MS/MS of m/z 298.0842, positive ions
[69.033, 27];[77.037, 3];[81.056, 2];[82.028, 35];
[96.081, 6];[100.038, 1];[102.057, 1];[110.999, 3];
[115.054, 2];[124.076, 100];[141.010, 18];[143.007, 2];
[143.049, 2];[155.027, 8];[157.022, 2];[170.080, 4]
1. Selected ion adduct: [M+H]+
2. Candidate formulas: C14H16ClNO4 (+0.5 ppm), C15H11N3O4 (+6.6 ppm), C13H11N7S (-9.2 ppm); 42 CHNOPSFCl formulas within 10 ppm
3. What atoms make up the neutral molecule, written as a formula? C14H16ClNO4
4. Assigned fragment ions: 170.080 C8H12NO3+; 155.027 C8H8ClO+; 141.010 C7H6ClO+; 124.076 C7H10NO+; 96.081 C6H10N+; 82.028 C4H4NO+; 69.033 C4H5O+
5. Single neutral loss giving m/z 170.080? C6H5ClO
6. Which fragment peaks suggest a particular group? 77.037 = phenyl
7. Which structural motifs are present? carboxylic acid; amide; benzene ring; aryl chloride
8. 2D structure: O=C(CCCOc1ccccc1Cl)NC1(C(=O)O)CC1
9. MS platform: Bruker timsTOF Pro 2
10. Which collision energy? 40 eV
11. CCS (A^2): 165.4
